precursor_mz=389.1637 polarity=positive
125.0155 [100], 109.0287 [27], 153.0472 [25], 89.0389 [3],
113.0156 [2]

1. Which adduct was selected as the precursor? [M+H]+
2. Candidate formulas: C19H24N4O3S (-1.3 ppm), C21H25ClN2O3 (+2.7 ppm), C16H23ClF2N6O (-6.6 ppm), C13H26F2N4O5S (-7.1 ppm), C12H18F2N10O3 (+8.5 ppm); 113 CHNOPSFCl formulas within 10 ppm
3. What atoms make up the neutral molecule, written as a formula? C21H25ClN2O3
4. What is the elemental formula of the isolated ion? C21H26ClN2O3+
5. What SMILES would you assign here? O=C(NC1CCN(C(=O)C(C)(C)c2cccc(Cl)c2)CC1)c1ccoc1C
6. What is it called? N-{1-[2-(3-chlorophenyl)-2-methylpropanoyl]piperidin-4-yl}-2-methylfuran-3-carboxamide
7. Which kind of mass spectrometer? Bruker timsTOF Pro 2
8. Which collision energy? 60 eV
9. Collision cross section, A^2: 188.2
